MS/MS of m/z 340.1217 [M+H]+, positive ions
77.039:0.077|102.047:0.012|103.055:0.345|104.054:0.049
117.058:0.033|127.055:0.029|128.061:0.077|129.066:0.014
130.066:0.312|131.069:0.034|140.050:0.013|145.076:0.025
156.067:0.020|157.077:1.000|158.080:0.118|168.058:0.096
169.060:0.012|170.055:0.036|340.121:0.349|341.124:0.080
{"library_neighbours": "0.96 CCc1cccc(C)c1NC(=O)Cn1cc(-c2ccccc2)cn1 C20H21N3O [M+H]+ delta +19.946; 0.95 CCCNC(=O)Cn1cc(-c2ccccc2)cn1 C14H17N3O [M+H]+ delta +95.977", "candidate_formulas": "C19H18ClN3O (+1.7 ppm), C17H17N5OS (-2.8 ppm), C11H16F3N5O4 (-3.0 ppm), C14H18FN5O2S (-6.2 ppm); 64 CHNOPSFCl formulas within 10 ppm", "formula": "C19H18ClN3O", "precursor_ion": "C19H19ClN3O+", "smiles": "c1(Cl)cc(C)cc(C)c1NC(=O)Cn1cc(-c2ccccc2)cn1", "name": "N-(2-chloro-4,6-dimethylphenyl)-2-(4-phenyl-1H-pyrazol-1-yl)acetamide", "instrument": "Bruker timsTOF Pro 2", "collision_energy": "stepped 20/40/60 eV", "ccs": "184.9"}
